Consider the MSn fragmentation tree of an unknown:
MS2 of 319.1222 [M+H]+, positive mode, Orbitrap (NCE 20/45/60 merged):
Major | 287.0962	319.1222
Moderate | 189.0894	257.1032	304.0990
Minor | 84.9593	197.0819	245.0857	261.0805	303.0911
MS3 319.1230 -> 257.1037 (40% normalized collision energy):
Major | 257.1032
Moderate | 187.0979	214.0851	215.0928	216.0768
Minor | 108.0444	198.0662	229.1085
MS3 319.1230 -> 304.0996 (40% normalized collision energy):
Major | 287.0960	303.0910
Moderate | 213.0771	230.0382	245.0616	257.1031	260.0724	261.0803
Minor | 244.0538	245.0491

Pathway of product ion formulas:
C15H19N4O2S+ -(C2H6S)-> C13H13N4O2+
C15H19N4O2S+ -(CH3)-> C14H16N4O2S+
{"formula": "C15H18N4O2S", "smiles": "COc1ccc(NC(C)=O)cc1Nc1nc(SC)ncc1C", "name": "N-(4-methoxy-3-{[5-methyl-2-(methylsulfanyl)pyrimidin-4-yl]amino}phenyl)acetamide"}
